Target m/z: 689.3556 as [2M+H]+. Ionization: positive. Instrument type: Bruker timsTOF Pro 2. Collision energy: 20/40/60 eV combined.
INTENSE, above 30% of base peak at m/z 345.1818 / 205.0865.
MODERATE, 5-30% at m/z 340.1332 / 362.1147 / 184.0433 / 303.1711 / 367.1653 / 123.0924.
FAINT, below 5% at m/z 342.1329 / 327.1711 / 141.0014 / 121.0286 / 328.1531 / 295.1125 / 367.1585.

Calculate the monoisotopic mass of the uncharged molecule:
344.1736
Top-ranked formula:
C19H24N2O4
Proposed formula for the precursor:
C38H49N4O8+
Write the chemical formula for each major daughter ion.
345.1818 C19H25N2O4+; 303.1711 C17H23N2O3+; 205.0865 C12H13O3+
Elucidated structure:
O=C1CC2CCC(CN1)N2C(=O)c1cccc(OCC2CCCO2)c1
What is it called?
9-{3-[(oxolan-2-yl)methoxy]benzoyl}-3,9-diazabicyclo[4.2.1]nonan-4-one
